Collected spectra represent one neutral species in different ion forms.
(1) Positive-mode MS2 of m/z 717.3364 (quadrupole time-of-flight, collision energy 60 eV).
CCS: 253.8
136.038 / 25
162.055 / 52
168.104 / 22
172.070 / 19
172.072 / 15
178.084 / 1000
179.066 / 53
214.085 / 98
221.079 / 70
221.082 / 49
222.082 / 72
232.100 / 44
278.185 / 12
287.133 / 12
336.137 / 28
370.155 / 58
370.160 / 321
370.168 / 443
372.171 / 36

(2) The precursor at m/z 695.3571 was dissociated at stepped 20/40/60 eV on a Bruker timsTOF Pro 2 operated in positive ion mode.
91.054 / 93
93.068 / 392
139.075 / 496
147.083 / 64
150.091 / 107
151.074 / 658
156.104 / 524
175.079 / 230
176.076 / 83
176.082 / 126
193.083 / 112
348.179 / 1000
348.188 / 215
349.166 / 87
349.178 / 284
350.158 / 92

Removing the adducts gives 347.1736 from 717.3364 as [2M+Na]+, 347.1749 from 695.3571 as [2M+H]+.
{"formula": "C19H25NO5", "fragments": "from the [2M+Na]+ precursor, 221.082 C12H13O4+; 221.079 C10H14NaO4+; 214.085 C11H13NNaO2+; 178.084 C8H13NNaO2+; 162.055 C9H8NO2+", "smiles": "COc1cccc(C(C)(CC(=O)O)NC(=O)C2CC23CCOCC3)c1", "name": "3-(3-methoxyphenyl)-3-({6-oxaspiro[2.5]octan-1-yl}formamido)butanoic acid"}
